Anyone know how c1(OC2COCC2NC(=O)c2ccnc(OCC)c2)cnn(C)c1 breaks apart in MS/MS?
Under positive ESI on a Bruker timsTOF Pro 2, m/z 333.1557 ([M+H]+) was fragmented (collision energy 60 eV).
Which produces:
**Tall (30-100%)** 94.0297 [C5H4NO+] 95.0375 99.0564 [C4H7N2O+] 111.0563 [C5H7N2O+] 122.0246 [C6H4NO2+] 136.0401 [C7H6NO2+]
**Medium (5-30%)** 78.0352 [C5H4N+] 80.0504 [C5H6N+] 93.0453 [C5H5N2+] 94.0658 [C6H8N+] 109.0532 121.0409 [C6H5N2O+] 122.0611 [C7H8NO+] 123.0684 124.0399 [C6H6NO2+] 134.0609 [C8H8NO+] 138.0560 [C7H8NO2+] 139.0517 [C6H7N2O2+] 163.0507 [C8H7N2O2+] 207.0777 [C10H11N2O3+]
Collision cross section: 178.4
